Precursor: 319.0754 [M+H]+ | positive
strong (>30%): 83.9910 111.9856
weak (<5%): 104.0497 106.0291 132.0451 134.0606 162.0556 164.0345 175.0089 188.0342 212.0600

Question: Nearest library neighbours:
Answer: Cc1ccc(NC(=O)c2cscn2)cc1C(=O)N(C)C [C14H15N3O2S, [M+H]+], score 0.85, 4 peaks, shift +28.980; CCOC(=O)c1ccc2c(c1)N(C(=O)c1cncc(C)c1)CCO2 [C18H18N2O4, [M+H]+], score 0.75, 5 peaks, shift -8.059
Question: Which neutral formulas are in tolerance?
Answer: C15H12ClFN4O (-0.8 ppm), C15H14N2O4S (+2.2 ppm), C13H17ClFN2O2P (-6.0 ppm); 80 CHNOPSFCl formulas within 10 ppm
Question: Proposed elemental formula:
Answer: C15H14N2O4S
Question: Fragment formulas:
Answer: 134.0606 C8H8NO+; 111.9856 C4H2NOS+; 83.9910 C3H2NS+
Question: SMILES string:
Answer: CCOC(=O)c1ccc2c(c1)N(C(=O)c1cscn1)CCO2
Question: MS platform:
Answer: Bruker timsTOF Pro 2
Question: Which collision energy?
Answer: 60 eV
Question: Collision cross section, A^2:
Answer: 172.4
